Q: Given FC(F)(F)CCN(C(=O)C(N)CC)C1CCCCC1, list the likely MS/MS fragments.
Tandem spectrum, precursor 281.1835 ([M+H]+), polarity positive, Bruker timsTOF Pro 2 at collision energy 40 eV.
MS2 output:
|Peak m/z|intensity|
|---|---|
|114.0530|100|
|83.0863|37|
|196.1310|17|
